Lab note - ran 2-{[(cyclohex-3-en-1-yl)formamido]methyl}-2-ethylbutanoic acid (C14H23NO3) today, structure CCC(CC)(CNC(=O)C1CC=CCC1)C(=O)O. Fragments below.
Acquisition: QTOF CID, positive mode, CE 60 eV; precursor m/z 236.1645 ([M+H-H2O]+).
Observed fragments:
79.0546 100
81.0700 95
77.0386 34
66.0456 6
91.0552 4
CCS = 154.4
